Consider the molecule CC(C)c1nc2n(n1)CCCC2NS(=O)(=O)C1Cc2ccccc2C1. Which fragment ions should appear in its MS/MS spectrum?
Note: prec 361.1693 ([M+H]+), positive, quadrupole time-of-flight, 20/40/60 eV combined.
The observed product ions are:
below 5%: m/z 97.076	122.072 [C6H8N3+]	181.145 [C9H17N4+]	140.028
5-30%: m/z 115.054 [C9H7+]	227.097 [C9H15N4OS+]	91.054 [C7H7+]	68.049 [C4H6N+]
above 30% of base peak: m/z 361.170 [C18H25N4O2S+]	164.119 [C9H14N3+]	117.070 [C9H9+]
